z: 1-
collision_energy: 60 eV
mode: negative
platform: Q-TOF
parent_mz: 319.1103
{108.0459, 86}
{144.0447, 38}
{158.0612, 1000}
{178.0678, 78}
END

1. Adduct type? [M-H]-
2. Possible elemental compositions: C16H23ClF2S (-0.4 ppm), C16H17FN2O4 (+1.1 ppm), C10H18FN6O3P (+4.3 ppm), C14H14F2N6O (-6.7 ppm), C9H22FN2O7P (+8.5 ppm); 57 CHNOPSFCl formulas within 10 ppm
3. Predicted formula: C16H17FN2O4
4. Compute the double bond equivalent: 9
5. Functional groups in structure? carboxylic acid; amide; lactam; benzene ring; pyrrolidine; aryl fluoride
6. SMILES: O=C(O)C1CCN(C(=O)c2cc(N3CCCC3=O)ccc2F)C1
